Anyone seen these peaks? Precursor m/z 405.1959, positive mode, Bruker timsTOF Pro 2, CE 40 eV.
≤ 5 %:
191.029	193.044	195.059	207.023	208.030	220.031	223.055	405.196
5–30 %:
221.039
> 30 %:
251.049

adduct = [M+H]+
candidate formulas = C20H28N4O3S (+1.0 ppm), C20H26ClFN6 (-1.3 ppm), C11H29ClN8O6 (-3.1 ppm), C18H33ClF3O2P (+6.8 ppm); 113 CHNOPSFCl formulas within 10 ppm
formula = C20H28N4O3S
name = 8-[4-methoxy-2-(methoxymethyl)-5-methylthieno[2,3-d]pyrimidine-6-carbonyl]-1-methyl-1,8-diazaspiro[4.5]decane
smiles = COCc1nc(OC)c2c(C)c(C(=O)N3CCC4(CCCN4C)CC3)sc2n1
